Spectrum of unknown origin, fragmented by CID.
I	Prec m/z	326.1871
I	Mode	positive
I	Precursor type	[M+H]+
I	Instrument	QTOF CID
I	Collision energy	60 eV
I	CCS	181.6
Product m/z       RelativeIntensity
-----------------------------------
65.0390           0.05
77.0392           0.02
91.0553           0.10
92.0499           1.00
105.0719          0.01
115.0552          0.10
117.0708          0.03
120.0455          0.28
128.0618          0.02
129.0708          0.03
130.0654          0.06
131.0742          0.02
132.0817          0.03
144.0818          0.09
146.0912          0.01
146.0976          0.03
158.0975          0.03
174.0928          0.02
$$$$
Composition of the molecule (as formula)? C19H23N3O2. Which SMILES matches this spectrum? Cc1ncccc1C(=O)NCC1OCCN(C)C1c1ccccc1.
